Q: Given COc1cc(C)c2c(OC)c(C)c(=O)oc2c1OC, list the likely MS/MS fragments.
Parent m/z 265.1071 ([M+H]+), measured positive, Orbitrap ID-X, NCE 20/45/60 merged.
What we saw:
265.1070 [100]; 249.0757 [5]; 235.0602 [41]; 221.0811 [8]; 207.0653 [5]; 191.0703 [5]; 179.0340 [20]; 151.0388 [5]; 147.0439 [4]; 91.0540 [4]; 83.0126 [28]
